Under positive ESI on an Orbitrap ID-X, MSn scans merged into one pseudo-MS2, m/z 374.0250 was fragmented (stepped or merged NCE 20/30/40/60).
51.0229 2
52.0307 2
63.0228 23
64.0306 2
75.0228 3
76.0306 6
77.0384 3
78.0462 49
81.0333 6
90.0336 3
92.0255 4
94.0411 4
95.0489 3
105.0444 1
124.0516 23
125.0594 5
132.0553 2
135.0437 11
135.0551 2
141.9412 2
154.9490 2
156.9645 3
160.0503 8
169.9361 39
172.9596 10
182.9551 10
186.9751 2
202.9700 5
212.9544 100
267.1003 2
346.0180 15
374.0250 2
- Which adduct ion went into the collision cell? [M+H]+
- Based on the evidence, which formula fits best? C15H12BrN5O2
- Unsaturation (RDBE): 12
- Connectivity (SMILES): COc1ccc(Br)c(C(=O)Nc2cccc(-c3nn[nH]n3)c2)c1
